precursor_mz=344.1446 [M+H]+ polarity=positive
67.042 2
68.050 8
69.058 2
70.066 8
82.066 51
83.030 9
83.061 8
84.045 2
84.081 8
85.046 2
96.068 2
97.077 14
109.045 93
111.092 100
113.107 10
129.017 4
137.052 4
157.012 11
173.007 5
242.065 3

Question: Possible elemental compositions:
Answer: C17H26ClNO2S (+0.1 ppm), C14H21N3O7 (-1.8 ppm), C15H22FN3O3S (+2.1 ppm), C11H24ClFN5O2P (+9.6 ppm); 60 CHNOPSFCl formulas within 10 ppm
Question: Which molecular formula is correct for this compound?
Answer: C15H22FN3O3S
Question: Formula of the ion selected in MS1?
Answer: C15H23FN3O3S+
Question: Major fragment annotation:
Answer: 157.012 C7H6FOS+, 111.092 C6H11N2+, 109.045 C7H6F+, 97.077 C5H9N2+, 82.066 C5H8N+
Question: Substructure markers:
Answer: 109.045 = fluorobenzyl
Question: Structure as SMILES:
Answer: CNC(=O)CN1CCCN(S(=O)(=O)c2cc(C)cc(F)c2)CC1
Question: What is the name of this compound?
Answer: 2-[4-(3-fluoro-5-methylbenzenesulfonyl)-1,4-diazepan-1-yl]-N-methylacetamide
Question: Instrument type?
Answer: Bruker timsTOF Pro 2
Question: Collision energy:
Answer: 60 eV
Question: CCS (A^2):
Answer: 181.0
